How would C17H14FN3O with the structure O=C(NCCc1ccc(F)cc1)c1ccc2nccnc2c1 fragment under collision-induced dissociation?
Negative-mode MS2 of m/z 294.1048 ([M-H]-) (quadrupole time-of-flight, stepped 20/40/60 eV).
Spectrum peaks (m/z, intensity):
294.1055 100
185.0590 18
172.0523 2
164.0523 7
129.0462 84
CCS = 172.5
